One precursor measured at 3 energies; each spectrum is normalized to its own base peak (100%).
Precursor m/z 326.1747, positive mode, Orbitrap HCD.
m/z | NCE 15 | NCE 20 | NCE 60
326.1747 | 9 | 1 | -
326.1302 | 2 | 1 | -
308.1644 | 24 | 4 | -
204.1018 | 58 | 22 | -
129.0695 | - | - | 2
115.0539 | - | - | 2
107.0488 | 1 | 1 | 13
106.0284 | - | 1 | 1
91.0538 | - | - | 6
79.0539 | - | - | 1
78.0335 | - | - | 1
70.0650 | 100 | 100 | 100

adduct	[M+H]+
fragments	308.1644 C20H22NO2+; 204.1018 C12H14NO2+; 107.0488 C7H7O+; 70.0650 C4H8N+
formula	C20H23NO3
smiles	c1cc(CC(=O)N2CCCC2CC(O)c2ccccc2)ccc1O
